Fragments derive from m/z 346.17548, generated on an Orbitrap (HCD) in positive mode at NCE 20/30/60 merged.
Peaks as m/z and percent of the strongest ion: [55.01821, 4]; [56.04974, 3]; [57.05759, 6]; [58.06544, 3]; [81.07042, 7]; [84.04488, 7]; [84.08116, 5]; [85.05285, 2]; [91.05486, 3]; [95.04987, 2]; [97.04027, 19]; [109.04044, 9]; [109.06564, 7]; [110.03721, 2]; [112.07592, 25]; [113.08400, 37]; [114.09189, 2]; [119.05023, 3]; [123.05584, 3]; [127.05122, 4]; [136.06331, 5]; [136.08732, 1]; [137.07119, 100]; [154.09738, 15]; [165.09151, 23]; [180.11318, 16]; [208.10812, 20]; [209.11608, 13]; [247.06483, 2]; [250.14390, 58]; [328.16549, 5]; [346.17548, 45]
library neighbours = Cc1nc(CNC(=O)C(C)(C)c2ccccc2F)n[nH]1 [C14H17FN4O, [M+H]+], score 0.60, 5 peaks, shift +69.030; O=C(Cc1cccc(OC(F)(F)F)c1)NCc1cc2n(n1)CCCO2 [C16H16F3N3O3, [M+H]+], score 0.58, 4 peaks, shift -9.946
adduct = [M+H]+
formula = C18H23N3O4
fragments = 250.14390 C14H20NO3+, 165.09151 C10H13O2+, 137.07119 C7H9N2O+, 113.08400 C6H11NO+, 112.07592 C6H10NO+
smiles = CCOc1ccc(OC(C)C(=O)NCCCn2ncccc2=O)cc1
